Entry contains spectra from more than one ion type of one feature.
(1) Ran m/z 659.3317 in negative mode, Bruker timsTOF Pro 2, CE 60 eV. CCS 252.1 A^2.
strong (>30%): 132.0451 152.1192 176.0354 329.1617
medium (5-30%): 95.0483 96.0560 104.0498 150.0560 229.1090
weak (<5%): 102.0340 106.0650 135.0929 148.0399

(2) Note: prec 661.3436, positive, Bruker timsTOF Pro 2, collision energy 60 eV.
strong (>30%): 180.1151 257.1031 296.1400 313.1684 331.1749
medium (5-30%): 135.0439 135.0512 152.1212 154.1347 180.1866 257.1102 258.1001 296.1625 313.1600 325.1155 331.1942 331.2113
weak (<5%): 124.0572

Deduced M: 330.1695 from 659.3317 as [2M-H]-, 330.1682 from 661.3436 as [2M+H]+.
Anyone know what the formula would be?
C17H22N4O3
MS2 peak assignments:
from the [2M+H]+ precursor, 331.1749 C17H23N4O3+; 296.1400 C17H18N3O2+; 257.1031 C13H13N4O2+; 154.1347 C8H16N3+; 135.0439 C8H7O2+
Deduced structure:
Cc1c(NC(=O)NCc2cccc(C(=O)O)c2)cnn1CC(C)C
